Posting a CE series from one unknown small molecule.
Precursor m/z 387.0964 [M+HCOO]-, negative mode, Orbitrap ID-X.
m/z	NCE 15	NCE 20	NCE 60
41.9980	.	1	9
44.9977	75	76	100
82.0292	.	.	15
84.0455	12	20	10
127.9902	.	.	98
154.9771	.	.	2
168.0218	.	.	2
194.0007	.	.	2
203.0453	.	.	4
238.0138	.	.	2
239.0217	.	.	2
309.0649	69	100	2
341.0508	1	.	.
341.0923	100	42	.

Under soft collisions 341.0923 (C15H18ClN2O5-) leads; under hard collisions 44.9977 (CHO2-) leads.
Fragments: 341.0923 C15H18ClN2O5-, 309.0649 C14H14ClN2O4-, 127.9902 C5H3ClNO-, 84.0455 C4H6NO-, 82.0292 C4H4NO-, 44.9977 CHO2-
Formula: C15H19ClN2O5
Smiles: COC(=O)CCCNC(=O)c1cnc(OC2CCOC2)c(Cl)c1
